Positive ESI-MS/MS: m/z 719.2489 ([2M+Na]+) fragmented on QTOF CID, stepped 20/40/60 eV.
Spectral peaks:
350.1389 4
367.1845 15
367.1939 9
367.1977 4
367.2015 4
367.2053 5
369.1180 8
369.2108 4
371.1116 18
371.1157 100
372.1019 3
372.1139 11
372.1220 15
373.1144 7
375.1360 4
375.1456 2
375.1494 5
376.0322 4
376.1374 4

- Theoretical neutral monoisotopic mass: 348.1285
- Which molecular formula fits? C18H18F2N2O3
